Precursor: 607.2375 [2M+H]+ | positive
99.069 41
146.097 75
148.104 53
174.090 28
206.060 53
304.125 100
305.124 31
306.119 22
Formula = C14H17N5OS
Precursor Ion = C28H35N10O2S2+
Fragments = 174.090 C11H12NO+; 146.097 C10H12N+
Smiles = Cn1c(N)nnc1SC1CCCN(c2ccccc2)C1=O
Instrument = Bruker timsTOF Pro 2
Collision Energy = 60 eV
Ccs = 226.7
